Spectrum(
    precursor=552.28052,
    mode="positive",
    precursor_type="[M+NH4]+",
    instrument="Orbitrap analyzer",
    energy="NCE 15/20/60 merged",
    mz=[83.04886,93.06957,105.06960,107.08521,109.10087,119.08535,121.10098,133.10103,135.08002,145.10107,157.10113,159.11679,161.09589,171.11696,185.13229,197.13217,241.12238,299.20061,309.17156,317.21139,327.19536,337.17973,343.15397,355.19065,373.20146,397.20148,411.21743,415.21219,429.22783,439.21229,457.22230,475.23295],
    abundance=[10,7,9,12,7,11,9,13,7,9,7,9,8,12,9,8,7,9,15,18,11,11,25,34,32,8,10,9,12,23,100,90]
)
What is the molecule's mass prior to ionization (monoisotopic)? 534.2465
Formulas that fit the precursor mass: C28H38O10 (+0.4 ppm), C31H39N2O2PS (-0.5 ppm), C23H32F2N10OS (+3.3 ppm), C27H34ClF3N6 (-3.5 ppm), C18H36F6N4O7 (-4.0 ppm); 166 CHNOPSFCl formulas within 5 ppm
Deduce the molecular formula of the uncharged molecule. C28H38O10
Which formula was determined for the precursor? C28H42NO10+
Resolved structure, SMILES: C=C1CC2C3(C)C(O)CC(=O)C(C)(C)C3C(O)C(OC(C)=O)C2(C)C2C(=O)OC(C)(C(=O)OC)C(=O)C12C
